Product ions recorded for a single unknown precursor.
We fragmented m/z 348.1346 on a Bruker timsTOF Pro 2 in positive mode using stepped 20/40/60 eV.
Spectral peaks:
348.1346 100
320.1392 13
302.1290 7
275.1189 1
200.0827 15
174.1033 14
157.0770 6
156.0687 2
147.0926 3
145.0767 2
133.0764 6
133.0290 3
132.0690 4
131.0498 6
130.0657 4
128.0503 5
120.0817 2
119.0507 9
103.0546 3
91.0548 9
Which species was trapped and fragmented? [M+H]+
Predicted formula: C20H17N3O3
Predicted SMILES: Cc1ccccc1-n1nccc1NC(=O)C1Cc2ccccc2C(=O)O1
